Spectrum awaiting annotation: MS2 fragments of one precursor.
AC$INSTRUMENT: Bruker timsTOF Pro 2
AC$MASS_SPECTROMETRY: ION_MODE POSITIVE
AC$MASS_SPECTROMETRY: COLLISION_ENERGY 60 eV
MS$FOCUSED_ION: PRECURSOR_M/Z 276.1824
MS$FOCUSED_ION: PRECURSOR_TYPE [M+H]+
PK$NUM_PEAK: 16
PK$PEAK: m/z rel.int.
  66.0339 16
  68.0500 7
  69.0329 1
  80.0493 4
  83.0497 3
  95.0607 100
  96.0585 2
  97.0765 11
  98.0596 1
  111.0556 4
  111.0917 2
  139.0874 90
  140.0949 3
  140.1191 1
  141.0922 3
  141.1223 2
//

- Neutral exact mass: 275.1746
- Assignment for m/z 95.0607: C5H7N2+
- Neutral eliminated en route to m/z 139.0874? C7H11N3
- Formula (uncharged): C14H21N5O
- Substructure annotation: tertiary amine; piperidine; pyrazole
- Enter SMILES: Cc1nnc(C2CCCN(Cc3c[nH]nc3C)C2C)o1
